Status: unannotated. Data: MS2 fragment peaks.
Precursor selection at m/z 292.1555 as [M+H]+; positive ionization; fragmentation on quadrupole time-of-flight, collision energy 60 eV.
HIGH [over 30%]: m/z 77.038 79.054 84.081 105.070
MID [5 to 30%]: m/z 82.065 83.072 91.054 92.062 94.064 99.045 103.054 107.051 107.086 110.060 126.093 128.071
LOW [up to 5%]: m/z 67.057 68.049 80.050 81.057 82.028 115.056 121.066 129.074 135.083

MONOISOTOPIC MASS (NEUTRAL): 291.1471
Precursor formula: C16H22NO4+
Product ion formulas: 126.093 C7H12NO+, 105.070 C8H9+, 103.054 C8H7+, 91.054 C7H7+, 84.081 C5H10N+, 82.065 C5H8N+, 79.054 C6H7+, 77.038 C6H5+
Annotation, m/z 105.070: C8H9+
The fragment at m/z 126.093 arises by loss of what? C9H10O3
Is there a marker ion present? 84.081 = tetrahydropyridinium (piperidine type), 77.038 = phenyl
What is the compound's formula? C16H21NO4
What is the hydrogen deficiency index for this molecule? 7
List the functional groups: carboxylic acid, amide, benzene ring, piperidine
Identify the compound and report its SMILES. Cc1ccc(OCC(=O)N2CCCC(C(=O)O)C2)cc1C
